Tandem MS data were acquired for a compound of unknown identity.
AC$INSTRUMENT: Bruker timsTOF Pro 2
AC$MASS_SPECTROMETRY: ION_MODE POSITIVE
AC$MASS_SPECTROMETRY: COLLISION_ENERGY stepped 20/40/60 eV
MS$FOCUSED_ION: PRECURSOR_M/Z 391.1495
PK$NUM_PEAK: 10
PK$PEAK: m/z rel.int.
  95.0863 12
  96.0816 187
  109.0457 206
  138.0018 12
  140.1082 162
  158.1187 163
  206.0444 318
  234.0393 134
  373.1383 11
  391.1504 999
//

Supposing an [M+H]+ ion, M works out to 391.1495 - 1.0073 = 390.1422 Da.
Mass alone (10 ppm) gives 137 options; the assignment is C20H23FN2O3S, error +2.3 ppm, RDBE 10.
Candidate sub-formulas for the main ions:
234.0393 C12H9FNOS+, loss of C8H15NO2
206.0444 C11H9FNS+, loss of C9H15NO3
158.1187 C8H16NO2+, loss of C12H8FNOS
140.1082 C8H14NO+, loss of C12H10FNO2S
109.0457 C7H6F+, loss of C13H18N2O3S; fluorobenzyl
96.0816 C6H10N+, loss of C14H14FNO3S
Portions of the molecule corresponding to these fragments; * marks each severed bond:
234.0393 *C(=O)Cc1csc(Cc2ccc(F)cc2)n1
206.0444 *Cc1csc(Cc2ccc(F)cc2)n1
158.1187 *N1CCCC(CCC(=O)O)C1
109.0457 *Cc1ccc(F)cc1
Which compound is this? 3-[1-(2-{2-[(4-fluorophenyl)methyl]-1,3-thiazol-4-yl}acetyl)piperidin-3-yl]propanoic acid, C20H23FN2O3S, SMILES O=C(O)CCC1CCCN(C(=O)Cc2csc(Cc3ccc(F)cc3)n2)C1.
